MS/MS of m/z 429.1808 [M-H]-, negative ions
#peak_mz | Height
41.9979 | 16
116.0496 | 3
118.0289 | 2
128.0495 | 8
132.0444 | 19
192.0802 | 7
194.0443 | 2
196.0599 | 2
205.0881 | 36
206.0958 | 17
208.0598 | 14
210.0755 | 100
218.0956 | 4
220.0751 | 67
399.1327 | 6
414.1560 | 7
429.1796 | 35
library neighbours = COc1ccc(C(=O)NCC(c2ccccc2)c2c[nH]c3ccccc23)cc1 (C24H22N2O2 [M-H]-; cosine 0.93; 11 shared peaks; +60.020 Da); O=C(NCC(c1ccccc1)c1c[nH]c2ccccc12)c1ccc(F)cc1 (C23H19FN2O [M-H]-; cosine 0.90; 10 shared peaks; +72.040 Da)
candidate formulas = C15H28F2N4O8 (+1.3 ppm), C26H26N2O4 (-2.7 ppm), C19H31N2O7P (+2.8 ppm), C14H23F5N8O2 (+3.9 ppm), C11H27F5N8O2S (-4.0 ppm); 74 CHNOPSFCl formulas within 5 ppm
formula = C26H26N2O4
diagnostic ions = 41.9979 = cyanate
class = Organoheterocyclic compounds / Indoles and derivatives
smiles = COc1cc(C(=O)NCC(c2ccccc2)c2c[nH]c3ccccc23)cc(OC)c1OC
instrument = Orbitrap ID-X
collision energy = 30% (normalized)
